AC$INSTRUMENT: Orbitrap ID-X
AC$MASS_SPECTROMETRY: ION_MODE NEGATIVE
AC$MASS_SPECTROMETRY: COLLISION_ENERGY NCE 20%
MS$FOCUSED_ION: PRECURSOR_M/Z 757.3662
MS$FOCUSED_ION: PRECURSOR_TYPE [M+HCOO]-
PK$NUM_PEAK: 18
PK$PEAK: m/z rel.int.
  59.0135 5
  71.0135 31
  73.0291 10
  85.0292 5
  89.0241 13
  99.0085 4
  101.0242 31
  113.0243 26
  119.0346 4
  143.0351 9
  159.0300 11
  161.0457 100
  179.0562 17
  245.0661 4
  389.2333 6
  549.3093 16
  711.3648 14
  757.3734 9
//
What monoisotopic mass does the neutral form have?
712.3670
What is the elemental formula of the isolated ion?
C37H57O16-
Fragment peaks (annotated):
161.0457 C6H9O5-; 101.0242 C4H5O3-; 71.0135 C3H3O2-
Identify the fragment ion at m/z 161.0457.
C6H9O5-
What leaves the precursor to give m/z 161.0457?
C31H48O11
Which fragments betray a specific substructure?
113.0243 = hexuronic-acid or hexose ring fragment
Neutral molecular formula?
C36H56O14
How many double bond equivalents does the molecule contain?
9
Which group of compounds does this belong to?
Steroids and steroid derivatives / Steroid lactones
functional_groups:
lactone; alcohol; methoxy; steroid-type tetracycle
Annotation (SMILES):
COC1C(O)C(C)OC(OC2C(CO)OC(OC3CC(O)C4(C)C(CCC5C4CCC4(C)C(C6=CC(=O)OC6)CCC54O)C3)C(O)C2O)C1O
